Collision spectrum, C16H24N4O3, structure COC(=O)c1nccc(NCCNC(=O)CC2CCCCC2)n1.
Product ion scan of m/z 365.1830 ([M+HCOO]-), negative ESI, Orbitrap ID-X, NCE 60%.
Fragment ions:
44.9977 46 CHO2-
92.0249 5 C4H2N3-
94.0405 9 C4H4N3-
124.0511 3 C5H6N3O-
137.0351 2 C6H5N2O2-
140.1075 3 C8H14NO-
152.0459 100 C6H6N3O2-
166.0615 8 C7H8N3O2-
195.0880 83 C8H11N4O2-
